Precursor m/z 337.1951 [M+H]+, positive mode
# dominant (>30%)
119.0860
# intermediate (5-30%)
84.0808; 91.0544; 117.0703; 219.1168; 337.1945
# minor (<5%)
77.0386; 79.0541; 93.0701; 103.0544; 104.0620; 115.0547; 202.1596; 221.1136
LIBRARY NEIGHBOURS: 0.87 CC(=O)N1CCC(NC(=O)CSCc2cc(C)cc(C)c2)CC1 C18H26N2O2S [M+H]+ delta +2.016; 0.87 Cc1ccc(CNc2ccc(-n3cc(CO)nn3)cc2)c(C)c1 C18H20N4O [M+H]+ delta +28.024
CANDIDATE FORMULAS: C15H29FN2O3S (-1.4 ppm), C18H28N2O2S (+2.0 ppm), C16H33O3PS (-2.9 ppm), C17H30ClFO3 (+3.2 ppm), C11H25FN8OS (+6.6 ppm); 33 CHNOPSFCl formulas within 10 ppm
FORMULA: C18H28N2O2S
FRAGMENTS: 119.0860 C9H11+; 117.0703 C9H9+; 103.0544 C8H7+; 91.0544 C7H7+; 84.0808 C5H10N+
DIAGNOSTIC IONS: 91.0544 = benzyl/tropylium; 84.0808 = tetrahydropyridinium (piperidine type); 77.0386 = phenyl
SMILES: Cc1ccccc1C(C)N1CCC(N2CCS(=O)(=O)CC2)CC1
INSTRUMENT: Bruker timsTOF Pro 2
COLLISION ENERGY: stepped 20/40/60 eV
CCS: 176.5
